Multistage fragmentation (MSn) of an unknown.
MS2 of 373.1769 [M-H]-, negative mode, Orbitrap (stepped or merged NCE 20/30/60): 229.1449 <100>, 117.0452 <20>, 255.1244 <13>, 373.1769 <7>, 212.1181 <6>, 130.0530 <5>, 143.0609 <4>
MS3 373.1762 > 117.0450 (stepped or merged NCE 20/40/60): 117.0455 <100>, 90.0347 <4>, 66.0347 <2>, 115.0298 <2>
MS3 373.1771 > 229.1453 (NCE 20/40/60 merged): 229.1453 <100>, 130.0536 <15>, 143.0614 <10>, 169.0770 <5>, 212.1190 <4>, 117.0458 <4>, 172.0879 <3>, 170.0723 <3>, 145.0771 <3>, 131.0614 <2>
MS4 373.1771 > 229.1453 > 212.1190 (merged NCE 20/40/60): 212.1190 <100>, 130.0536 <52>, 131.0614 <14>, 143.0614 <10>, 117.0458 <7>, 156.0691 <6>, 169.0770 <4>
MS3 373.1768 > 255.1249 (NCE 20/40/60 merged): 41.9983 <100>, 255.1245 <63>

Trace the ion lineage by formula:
C21H21N6O- -(C14H16N4O)-> C7H5N2-
C21H21N6O- -(C8H4N2O)-> C13H17N4- -(H3N)-> C13H14N3-
C21H21N6O- -(C7H6N2)-> C14H15N4O-
formula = C21H22N6O
class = Benzenoids > Benzene and substituted derivatives > N-phenylureas
smiles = CN1CCC(NC(=O)Nc2ccc(C#N)cc2)CC1c1nc2ccccc2[nH]1
name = Glasdegib
